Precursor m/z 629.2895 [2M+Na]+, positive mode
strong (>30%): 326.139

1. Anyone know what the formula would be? C15H18FN5O
2. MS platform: Bruker timsTOF Pro 2
3. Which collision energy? 20/40/60 eV combined
4. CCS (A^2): 233.6
